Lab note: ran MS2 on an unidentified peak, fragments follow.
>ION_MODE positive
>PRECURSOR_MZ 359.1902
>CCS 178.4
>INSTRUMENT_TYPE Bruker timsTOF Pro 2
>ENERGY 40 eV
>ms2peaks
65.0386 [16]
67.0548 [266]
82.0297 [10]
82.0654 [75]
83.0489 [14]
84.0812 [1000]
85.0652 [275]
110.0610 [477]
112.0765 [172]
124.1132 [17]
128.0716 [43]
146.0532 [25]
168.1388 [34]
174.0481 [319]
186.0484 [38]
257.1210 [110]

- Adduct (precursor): [M+H]+
- Determine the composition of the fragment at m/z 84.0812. C5H10N+
- From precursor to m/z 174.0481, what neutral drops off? C10H19NO2
- Suggest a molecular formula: C16H24F2N4O3
- What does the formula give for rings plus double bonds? 6
- SMILES: N(C(=O)N1CCC(OCC2CCCO2)CC1)c1cnn(CC(F)F)c1
